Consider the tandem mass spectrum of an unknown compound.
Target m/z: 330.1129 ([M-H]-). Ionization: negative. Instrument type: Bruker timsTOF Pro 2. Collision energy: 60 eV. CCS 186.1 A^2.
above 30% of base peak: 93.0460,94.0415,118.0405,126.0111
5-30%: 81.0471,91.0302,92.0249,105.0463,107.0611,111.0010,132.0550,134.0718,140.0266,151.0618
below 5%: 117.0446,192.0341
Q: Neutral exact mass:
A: 331.1200
Q: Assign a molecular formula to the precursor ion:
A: C16H17ClN5O-
Q: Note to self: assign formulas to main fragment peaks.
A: 151.0618 C6H7N4O-; 140.0266 C7H7ClN-; 134.0718 C7H8N3-; 126.0111 C6H5ClN-; 118.0405 C6H4N3-; 94.0415 C4H4N3-; 92.0249 C4H2N3-; 91.0302 C5H3N2-
Q: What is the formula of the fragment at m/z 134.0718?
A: C7H8N3-
Q: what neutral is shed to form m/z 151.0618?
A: C10H10ClN
Q: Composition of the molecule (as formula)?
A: C16H18ClN5O
Q: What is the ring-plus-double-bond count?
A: 10
Q: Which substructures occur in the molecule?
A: amide; aniline nitrogen; benzene ring; pyrrolidine; aryl chloride
Q: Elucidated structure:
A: c1cc(N2CCC(Nc3ccc(C(=O)NC)nn3)C2)ccc1Cl
